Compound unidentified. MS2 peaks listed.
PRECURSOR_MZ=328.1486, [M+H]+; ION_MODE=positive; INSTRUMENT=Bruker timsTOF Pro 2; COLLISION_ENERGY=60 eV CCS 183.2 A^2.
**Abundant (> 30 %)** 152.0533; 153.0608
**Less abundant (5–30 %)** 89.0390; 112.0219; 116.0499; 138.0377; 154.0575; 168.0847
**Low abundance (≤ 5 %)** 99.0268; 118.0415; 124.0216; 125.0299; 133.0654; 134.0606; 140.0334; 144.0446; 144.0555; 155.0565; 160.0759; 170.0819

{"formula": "C18H21N3OS", "smiles": "CC(NC(=O)c1cccc(CC#N)c1)c1nc(C(C)(C)C)cs1"}
